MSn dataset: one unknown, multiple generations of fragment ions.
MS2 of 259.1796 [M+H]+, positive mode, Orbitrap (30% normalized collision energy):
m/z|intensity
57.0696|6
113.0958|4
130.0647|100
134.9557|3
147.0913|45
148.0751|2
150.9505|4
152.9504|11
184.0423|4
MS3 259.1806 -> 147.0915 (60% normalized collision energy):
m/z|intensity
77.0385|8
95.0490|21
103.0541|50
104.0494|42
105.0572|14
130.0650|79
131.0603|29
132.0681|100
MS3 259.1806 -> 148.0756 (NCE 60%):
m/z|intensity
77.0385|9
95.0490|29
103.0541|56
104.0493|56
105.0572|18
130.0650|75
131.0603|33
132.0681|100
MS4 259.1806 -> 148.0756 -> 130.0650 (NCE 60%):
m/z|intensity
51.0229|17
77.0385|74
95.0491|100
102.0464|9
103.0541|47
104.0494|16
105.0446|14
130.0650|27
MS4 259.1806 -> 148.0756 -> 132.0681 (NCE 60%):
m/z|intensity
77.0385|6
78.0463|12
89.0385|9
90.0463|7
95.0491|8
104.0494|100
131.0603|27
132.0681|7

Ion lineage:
C16H23N2O+ -(C7H12O)-> C9H11N2+
Identify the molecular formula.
C16H22N2O
Compound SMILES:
Cc1[nH]c2ccccc2c1NC(=O)CCC(C)(C)C
